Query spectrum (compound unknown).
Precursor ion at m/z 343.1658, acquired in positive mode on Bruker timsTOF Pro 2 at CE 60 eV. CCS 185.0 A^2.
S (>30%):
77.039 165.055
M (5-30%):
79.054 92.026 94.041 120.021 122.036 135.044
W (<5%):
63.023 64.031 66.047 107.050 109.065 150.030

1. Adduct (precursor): [M+H]+
2. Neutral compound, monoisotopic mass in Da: 342.1580
3. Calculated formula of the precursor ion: C19H23N2O4+
4. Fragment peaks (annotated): 165.055 C9H9O3+; 120.021 C7H4O2+; 77.039 C6H5+
5. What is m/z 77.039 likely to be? C6H5+
6. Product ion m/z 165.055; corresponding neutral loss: C10H14N2O
7. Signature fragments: 135.044 = methylenedioxybenzyl or methoxybenzoyl, 77.039 = phenyl
8. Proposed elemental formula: C19H22N2O4
9. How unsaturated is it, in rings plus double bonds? 10
10. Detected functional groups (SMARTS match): methoxy, secondary amine, benzene ring, pyridine
11. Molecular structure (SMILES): COc1cc(CNC2CCCOC2c2ccncc2)cc2c1OCO2
12. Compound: (2R,3S)-N-[(7-methoxy-1,3-dioxaindan-5-yl)methyl]-2-(pyridin-4-yl)oxan-3-amine
